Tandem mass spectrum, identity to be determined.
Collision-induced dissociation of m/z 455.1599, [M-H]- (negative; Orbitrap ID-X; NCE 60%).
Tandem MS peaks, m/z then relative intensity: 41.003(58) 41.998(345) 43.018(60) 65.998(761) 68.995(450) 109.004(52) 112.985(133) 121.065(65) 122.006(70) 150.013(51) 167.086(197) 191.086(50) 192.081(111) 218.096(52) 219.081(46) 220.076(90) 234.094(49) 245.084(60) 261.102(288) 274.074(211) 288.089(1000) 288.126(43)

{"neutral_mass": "456.1685", "diagnostic_ions": "41.998 = cyanate", "formula": "C27H24N2O5", "smiles": "Cc1noc(-c2ccc(-c3ccc(CC(=O)O)cc3)cc2)c1NC(=O)OC(C)c1ccccc1"}
